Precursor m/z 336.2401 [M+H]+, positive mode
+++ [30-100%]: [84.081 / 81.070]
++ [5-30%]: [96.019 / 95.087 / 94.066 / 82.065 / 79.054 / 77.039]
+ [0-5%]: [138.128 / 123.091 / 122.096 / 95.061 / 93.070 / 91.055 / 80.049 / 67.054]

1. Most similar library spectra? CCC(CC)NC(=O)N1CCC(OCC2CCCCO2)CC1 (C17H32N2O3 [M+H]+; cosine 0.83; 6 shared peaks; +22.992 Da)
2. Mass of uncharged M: 335.2321
3. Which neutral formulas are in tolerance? C17H29N5O2 (+2.1 ppm), C15H34N3O3P (-2.8 ppm), C16H33NO6 (+6.1 ppm), C15H28F3N5 (+9.4 ppm), C22H29N3 (-9.9 ppm); 11 CHNOPSFCl formulas within 10 ppm
4. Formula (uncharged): C17H29N5O2
5. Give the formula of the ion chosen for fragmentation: C17H30N5O2+
6. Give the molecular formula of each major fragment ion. 96.019 C3H2N3O+, 95.087 C7H11+, 94.066 C6H8N+, 84.081 C5H10N+, 82.065 C5H8N+, 81.070 C6H9+, 80.049 C5H6N+, 79.054 C6H7+
7. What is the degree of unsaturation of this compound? 6
8. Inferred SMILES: O=C(NCCCC1CCCCC1O)c1cnnn1C1CCNCC1
9. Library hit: N-[3-(2-hydroxycyclohexyl)propyl]-1-(piperidin-4-yl)-1H-1,2,3-triazole-5-carboxamide
10. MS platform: Bruker timsTOF Pro 2
11. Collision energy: 60 eV
12. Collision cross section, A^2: 183.1
